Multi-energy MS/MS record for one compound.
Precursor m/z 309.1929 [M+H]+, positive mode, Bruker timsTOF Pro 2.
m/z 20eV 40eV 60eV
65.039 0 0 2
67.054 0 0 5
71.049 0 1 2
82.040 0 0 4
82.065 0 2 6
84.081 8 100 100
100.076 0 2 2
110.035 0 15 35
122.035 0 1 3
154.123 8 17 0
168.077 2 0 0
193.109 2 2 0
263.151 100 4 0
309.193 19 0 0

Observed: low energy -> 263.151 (C13H19N4O2+) base peak; high energy -> 84.081 (C5H10N+) base peak.
{"formula": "C15H24N4O3", "name": "ethyl 5-amino-1-(1-butanoylpiperidin-4-yl)-1H-imidazole-4-carboxylate", "smiles": "CCCC(=O)N1CCC(n2cnc(C(=O)OCC)c2N)CC1"}
